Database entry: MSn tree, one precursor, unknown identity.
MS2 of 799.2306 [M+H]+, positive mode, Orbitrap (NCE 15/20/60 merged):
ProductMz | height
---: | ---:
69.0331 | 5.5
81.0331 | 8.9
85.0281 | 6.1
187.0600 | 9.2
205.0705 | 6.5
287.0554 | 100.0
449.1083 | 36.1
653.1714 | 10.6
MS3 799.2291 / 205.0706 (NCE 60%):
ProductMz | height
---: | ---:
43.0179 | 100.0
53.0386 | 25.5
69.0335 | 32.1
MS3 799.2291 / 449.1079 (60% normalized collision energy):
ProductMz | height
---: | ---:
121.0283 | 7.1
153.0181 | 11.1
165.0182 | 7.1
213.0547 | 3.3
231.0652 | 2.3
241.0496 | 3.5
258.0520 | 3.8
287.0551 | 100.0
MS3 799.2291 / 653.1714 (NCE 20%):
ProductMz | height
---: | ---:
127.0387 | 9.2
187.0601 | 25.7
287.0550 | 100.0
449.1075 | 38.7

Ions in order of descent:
C35H43O21+, minus C27H30O15 gives C8H13O6+
C35H43O21+, minus C14H22O10 gives C21H21O11+
C35H43O21+, minus C6H10O4 gives C29H33O17+
Q: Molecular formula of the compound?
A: C35H42O21
Q: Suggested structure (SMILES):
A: CC(=O)OCC1OC(Oc2c(-c3ccc(O)cc3)oc3cc(OC4OC(CO)C(O)C(O)C4O)cc(O)c3c2=O)C(OC2OC(C)C(O)C(O)C2O)C(O)C1O
